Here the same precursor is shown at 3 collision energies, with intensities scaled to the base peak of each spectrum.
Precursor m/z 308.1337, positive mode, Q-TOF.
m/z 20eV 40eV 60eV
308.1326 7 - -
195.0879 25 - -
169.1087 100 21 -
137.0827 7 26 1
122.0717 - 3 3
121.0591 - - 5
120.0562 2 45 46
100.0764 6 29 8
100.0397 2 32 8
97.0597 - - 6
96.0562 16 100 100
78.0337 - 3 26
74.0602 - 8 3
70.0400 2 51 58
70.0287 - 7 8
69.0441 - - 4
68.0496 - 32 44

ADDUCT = [M+H]+
FRAGMENTS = 195.0879 C8H11N4O2+; 169.1087 C7H13N4O+; 137.0827 C6H9N4+; 100.0764 C5H10NO+; 100.0397 C4H6NO2+; 78.0337 C5H4N+; 70.0400 C2H4N3+; 68.0496 C4H6N+
FORMULA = C11H16F3N5O2
SMILES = COC1CC(c2ncn[nH]2)N(C(=O)NC(C)C(F)(F)F)C1
